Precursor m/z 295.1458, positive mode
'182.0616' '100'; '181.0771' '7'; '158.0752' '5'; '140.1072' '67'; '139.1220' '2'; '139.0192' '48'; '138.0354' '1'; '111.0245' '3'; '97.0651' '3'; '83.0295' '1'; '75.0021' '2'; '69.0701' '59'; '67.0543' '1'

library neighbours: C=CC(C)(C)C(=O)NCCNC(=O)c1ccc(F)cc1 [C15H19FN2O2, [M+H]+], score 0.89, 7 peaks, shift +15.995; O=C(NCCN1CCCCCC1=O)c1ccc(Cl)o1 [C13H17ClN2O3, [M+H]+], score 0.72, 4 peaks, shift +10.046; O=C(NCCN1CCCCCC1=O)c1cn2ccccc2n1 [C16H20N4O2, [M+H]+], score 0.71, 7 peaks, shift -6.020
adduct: [M+H]+
formula: C15H19FN2O3
fragments: 182.0616 C9H9FNO2+, 181.0771 C9H10FN2O+, 140.1072 C8H14NO+, 139.0192 C7H4FO2+, 69.0701 C5H9+
rdbe: 7
smiles: O=C(NCCNC(=O)C1CCCC1)c1cc(F)ccc1O
instrument: Bruker timsTOF Pro 2
collision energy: 40 eV
ccs: 171.7
